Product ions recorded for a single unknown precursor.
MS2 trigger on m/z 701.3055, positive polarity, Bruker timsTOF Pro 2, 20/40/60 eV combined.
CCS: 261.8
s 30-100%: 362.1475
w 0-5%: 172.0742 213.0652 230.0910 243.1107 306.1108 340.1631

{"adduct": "[2M+Na]+", "neutral_mass": "339.1583", "precursor_ion": "C38H42N6NaO6+", "fragments": "362.1475 C19H21N3NaO3+, 243.1107 C12H16N2NaO2+", "formula": "C19H21N3O3", "rdbe": "11", "smiles": "O=C(CCNC(=O)NC1c2ccccc2CC1O)Nc1ccccc1"}
